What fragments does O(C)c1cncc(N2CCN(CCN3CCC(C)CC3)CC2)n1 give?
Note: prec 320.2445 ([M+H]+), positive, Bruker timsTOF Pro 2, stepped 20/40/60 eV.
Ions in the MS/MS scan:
126.1287:100[C8H16N+] 320.2450:52[C17H30N5O+] 221.1403:46[C11H17N4O+] 192.1013:22[C9H12N4O+] 178.0984:12[C9H12N3O+] 84.0811:10[C5H10N+] 177.0776:9[C8H9N4O+] 163.0745:7[C8H9N3O+] 108.0689:6[C6H8N2+] 152.0827:5[C7H10N3O+] 164.0820:3[C8H10N3O+] 137.0592:2[C6H7N3O+]
Ion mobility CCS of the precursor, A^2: 180.0
